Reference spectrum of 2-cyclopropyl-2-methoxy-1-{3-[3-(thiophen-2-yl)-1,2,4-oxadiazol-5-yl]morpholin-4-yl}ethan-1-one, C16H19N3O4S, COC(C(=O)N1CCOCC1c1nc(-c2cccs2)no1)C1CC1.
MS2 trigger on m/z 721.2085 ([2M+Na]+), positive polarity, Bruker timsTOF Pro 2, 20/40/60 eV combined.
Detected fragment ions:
masses = [85.0647, 178.0828, 372.0990]
heights = [3, 4, 100]
annotation = ["C5H9O+", "", "C16H19N3NaO4S+"]
CCS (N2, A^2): 255.6
